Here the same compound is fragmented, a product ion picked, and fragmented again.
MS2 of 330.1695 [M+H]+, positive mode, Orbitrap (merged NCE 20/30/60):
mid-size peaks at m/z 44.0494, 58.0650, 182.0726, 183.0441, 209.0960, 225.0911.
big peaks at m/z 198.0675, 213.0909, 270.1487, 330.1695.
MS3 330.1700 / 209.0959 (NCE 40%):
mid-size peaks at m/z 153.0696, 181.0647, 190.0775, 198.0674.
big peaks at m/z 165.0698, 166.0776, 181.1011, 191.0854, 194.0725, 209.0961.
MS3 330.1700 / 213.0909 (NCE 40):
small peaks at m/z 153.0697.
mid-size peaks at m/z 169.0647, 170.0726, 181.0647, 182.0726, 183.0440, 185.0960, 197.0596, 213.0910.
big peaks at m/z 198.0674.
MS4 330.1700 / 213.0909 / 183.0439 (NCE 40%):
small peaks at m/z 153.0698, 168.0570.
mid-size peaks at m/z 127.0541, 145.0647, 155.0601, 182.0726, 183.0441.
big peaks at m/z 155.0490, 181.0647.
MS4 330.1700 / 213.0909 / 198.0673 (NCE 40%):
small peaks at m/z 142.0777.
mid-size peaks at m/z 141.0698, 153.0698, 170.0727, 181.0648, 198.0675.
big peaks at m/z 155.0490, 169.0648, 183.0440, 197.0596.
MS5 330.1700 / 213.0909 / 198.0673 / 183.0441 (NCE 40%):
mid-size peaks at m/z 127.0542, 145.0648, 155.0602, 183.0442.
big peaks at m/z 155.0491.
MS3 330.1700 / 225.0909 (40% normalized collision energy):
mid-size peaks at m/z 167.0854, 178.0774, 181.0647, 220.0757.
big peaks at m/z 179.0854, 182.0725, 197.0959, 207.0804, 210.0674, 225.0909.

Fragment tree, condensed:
C19H24NO4+, minus C4H11NO3 gives C15H13O+
C19H24NO4+, minus C5H11NO2 gives C14H13O2+, minus C2H6 gives C12H7O2+
C19H24NO4+, minus C5H11NO2 gives C14H13O2+, minus CH3 gives C13H10O2+, minus CH3 gives C12H7O2+
C19H24NO4+, minus C4H11NO2 gives C15H13O2+
FORMULA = C19H23NO4
CLASS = Alkaloids and derivatives > Amaryllidaceae alkaloids
NAME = O-Acetylgalanthamine
SMILES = COc1ccc2c3c1OC1CC(OC(C)=O)C=CC31CCN(C)C2
